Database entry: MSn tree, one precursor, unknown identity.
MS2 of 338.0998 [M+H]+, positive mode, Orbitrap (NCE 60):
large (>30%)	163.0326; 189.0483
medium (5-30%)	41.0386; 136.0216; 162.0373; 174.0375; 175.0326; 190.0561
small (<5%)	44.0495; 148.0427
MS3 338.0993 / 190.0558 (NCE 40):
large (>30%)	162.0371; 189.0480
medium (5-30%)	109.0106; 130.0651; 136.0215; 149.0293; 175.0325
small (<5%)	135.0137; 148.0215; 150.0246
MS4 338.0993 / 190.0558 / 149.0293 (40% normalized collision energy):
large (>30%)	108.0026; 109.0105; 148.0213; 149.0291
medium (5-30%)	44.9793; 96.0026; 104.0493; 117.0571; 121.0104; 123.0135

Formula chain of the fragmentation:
C15H20N3O2S2+, minus C5H10NO2S gives C10H10N2S+, minus C2H3N gives C8H7NS+
- Elemental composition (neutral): C15H19N3O2S2
- What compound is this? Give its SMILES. CN(CC1CN(c2nc3ccccc3s2)C1)S(=O)(=O)C1CC1
